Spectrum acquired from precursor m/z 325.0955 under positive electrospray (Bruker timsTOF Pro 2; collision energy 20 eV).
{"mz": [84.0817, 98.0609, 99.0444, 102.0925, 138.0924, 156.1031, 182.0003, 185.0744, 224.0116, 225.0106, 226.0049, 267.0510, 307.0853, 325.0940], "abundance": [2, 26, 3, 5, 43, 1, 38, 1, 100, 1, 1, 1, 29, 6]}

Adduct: [M+H]+. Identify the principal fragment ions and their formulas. 307.0853 C15H16ClN2O3+, 224.0116 C10H7ClNO3+, 182.0003 C8H5ClNO2+, 138.0924 C8H12NO+, 98.0609 C5H8NO+. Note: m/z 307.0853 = C15H16ClN2O3+. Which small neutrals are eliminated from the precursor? H2O (water) to 307.0853. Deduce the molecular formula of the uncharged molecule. C15H17ClN2O4. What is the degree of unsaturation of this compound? 8. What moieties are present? amide; alcohol; benzene ring; aryl chloride. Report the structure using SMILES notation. O=C(CCn1c(=O)oc2cc(Cl)ccc21)N(CCO)C1CC1.
